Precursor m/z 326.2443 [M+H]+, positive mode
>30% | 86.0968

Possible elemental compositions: C17H31N3O3 (+1.5 ppm), C15H33F2N3S (+2.1 ppm), C11H32N7O2P (+4.7 ppm), C10H28FN9O2 (+6.2 ppm), C12H29F2N7O (-9.7 ppm); 13 CHNOPSFCl formulas within 10 ppm. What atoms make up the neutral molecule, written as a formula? C17H31N3O3. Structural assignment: CCN(CC)CC(=O)N1CCN(C(=O)CC2CCOCC2)CC1. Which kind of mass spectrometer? Bruker timsTOF Pro 2. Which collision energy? 60 eV. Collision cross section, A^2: 178.6.
